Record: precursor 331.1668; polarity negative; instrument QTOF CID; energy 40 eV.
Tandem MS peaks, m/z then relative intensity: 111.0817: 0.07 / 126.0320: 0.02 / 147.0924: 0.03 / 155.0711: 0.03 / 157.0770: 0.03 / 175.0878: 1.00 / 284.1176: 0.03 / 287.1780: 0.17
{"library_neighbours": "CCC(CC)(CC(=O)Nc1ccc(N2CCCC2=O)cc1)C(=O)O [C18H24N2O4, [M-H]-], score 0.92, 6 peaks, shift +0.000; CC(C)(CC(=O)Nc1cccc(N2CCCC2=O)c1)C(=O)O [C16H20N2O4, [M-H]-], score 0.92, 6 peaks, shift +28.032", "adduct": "[M-H]-", "neutral_mass": "332.1736", "formula": "C18H24N2O4", "precursor_ion": "C18H23N2O4-", "rdbe": "8", "smiles": "CCC(CC)(CC(=O)Nc1cccc(N2CCCC2=O)c1)C(=O)O"}
